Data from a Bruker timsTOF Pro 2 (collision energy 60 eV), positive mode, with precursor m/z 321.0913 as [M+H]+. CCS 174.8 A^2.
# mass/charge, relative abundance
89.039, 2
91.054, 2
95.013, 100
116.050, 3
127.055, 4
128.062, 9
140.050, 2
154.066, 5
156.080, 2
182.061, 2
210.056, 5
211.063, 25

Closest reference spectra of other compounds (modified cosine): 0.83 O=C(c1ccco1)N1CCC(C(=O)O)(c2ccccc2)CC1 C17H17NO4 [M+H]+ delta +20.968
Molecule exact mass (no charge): 320.0831
Which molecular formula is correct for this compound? C15H16N2O4S
Give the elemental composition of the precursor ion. C15H17N2O4S+
Output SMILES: O=S(=O)(NCC)c1ccc2c(c1)N(C(=O)c1ccco1)CC2
